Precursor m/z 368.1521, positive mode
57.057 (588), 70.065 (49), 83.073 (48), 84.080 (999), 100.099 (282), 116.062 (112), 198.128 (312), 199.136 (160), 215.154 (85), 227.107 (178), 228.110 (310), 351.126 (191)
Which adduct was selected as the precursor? [M+H]+
Formula: C21H22ClN3O
Precursor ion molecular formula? C21H23ClN3O+
Notable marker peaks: 84.080 = tetrahydropyridinium (piperidine type)
Q: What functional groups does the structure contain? primary amine; tertiary amine; nitrile; benzene ring; piperidine; aryl chloride
Translate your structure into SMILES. c1cc(OC2c3ccccc3CC2N2CCCC(N)C2)c(Cl)cc1C#N
Which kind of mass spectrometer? Orbitrap ID-X
CE: NCE 30%
